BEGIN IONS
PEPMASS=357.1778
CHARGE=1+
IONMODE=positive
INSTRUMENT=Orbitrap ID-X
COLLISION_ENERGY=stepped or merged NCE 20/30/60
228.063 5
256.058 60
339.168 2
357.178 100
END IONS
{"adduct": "[M+Na]+", "candidate_formulas": "C13H26F4N2O3 (+1.9 ppm), C18H26N2O4 (-2.0 ppm), C19H27FN2S (+2.0 ppm), C18H29ClF2O (+3.2 ppm); 12 CHNOPSFCl formulas within 5 ppm", "formula": "C18H26N2O4", "precursor_ion": "C18H26N2NaO4+", "fragments": "256.058 C12H11NNaO4+, 228.063 C11H11NNaO3+", "class": "Carboxylic acids and derivatives / Amino acids, peptides, and analogues", "smiles": "CCCN(CCC)C(=O)C(CCC(=O)O)NC(=O)c1ccccc1", "name": "proglumide"}
